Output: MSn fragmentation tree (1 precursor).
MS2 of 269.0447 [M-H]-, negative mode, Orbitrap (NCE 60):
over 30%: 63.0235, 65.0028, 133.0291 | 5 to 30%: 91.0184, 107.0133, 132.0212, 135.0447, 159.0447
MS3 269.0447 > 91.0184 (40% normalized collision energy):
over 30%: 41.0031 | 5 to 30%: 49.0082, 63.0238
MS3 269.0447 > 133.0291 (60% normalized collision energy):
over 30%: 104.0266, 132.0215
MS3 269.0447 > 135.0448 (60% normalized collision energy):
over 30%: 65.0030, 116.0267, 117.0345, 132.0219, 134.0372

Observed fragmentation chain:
C15H9O5- -(C9H6O4)-> C6H3O-
C15H9O5- -(C7H4O3)-> C8H5O2-
C15H9O5- -(C7H2O3)-> C8H7O2-
Q: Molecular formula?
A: C15H10O5
Q: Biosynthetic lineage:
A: Shikimates and Phenylpropanoids / Isoflavonoids / Isoflavones
Q: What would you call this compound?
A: genistein
Q: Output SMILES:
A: O=c1c(-c2ccc(O)cc2)coc2cc(O)cc(O)c12
Q: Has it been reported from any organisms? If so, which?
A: Glycine max, Trifolium pratense, Lupinus albus, Styphnolobium japonicum and others
